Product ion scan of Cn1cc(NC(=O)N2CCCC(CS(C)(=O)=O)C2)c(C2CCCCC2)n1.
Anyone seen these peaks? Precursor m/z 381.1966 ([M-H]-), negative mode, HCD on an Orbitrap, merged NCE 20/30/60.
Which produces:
INTENSE | 63.9619 [O2S-] / 78.9853 [CH3O2S-] / 381.1964 [C18H29N4O3S-]
MODERATE | 178.1342 [C10H16N3-]
FAINT | 67.0297 [C3H3N2-] / 95.0246 / 176.0744 [C7H14NO2S-] / 222.1240 / 297.0544
